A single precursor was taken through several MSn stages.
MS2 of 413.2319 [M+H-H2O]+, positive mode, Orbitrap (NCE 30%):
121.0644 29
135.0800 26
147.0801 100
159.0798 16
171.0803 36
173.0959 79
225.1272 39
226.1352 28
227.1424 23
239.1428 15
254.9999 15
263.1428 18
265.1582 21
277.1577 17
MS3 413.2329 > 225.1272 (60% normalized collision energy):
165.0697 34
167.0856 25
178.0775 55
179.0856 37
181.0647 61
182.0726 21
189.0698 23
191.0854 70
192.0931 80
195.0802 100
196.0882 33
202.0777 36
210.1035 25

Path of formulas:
C25H33O5+ -(C9H16O4)-> C16H17O+
1. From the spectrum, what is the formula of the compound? C25H34O6
2. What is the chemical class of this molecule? Steroids and steroid derivatives / Hydroxysteroids
3. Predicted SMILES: CCCC1OC2CC3C4CCC5=CC(=O)C=CC5(C)C4C(O)CC3(C)C2(C(=O)CO)O1
4. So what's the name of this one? budesonide
